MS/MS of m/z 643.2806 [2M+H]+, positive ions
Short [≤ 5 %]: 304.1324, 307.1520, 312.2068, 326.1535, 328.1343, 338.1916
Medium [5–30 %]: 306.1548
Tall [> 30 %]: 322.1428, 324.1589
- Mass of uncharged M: 321.1365
- Neutral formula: C20H19NO3
- Exercise: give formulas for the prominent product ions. 322.1428 C20H20NO3+
- Detected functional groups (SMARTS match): carboxylic acid; amide; benzene ring
- In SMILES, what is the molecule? O=C(Nc1ccc(C2CC2C(=O)O)cc1)c1ccc2c(c1)CCC2
- Instrument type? Bruker timsTOF Pro 2
- Which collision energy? 20 eV
- Collision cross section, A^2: 279.3
